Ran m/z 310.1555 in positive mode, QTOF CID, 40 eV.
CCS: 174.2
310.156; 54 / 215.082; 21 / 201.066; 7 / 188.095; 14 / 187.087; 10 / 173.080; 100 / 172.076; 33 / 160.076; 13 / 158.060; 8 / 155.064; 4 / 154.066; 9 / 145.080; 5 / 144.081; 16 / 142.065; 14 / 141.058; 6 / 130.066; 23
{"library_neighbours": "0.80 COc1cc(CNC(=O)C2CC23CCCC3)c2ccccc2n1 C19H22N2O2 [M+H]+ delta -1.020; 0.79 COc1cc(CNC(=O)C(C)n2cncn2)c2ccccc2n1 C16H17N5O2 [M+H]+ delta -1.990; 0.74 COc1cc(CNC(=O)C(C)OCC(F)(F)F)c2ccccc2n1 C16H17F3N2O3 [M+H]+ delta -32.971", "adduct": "[M+H]+", "formula": "C18H19N3O2", "precursor_ion": "C18H20N3O2+", "fragments": "215.082 C12H11N2O2+; 172.076 C11H10NO+; 130.066 C9H8N+", "smiles": "COc1cc(CNC(=O)C2(C#N)CCCC2)c2ccccc2n1"}
